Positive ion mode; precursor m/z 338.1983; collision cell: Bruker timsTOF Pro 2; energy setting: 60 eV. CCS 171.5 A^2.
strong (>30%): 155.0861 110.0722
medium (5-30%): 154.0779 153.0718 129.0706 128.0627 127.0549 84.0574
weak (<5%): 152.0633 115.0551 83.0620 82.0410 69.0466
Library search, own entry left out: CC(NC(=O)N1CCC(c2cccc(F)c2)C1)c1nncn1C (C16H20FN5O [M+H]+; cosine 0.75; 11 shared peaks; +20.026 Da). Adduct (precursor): [M+H]+. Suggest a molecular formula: C19H23N5O. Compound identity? 1-methyl-3-[1-(4-methyl-4H-1,2,4-triazol-3-yl)ethyl]-1-[2-(naphthalen-1-yl)ethyl]urea. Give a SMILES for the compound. CC(NC(=O)N(C)CCc1cccc2ccccc12)c1nncn1C.
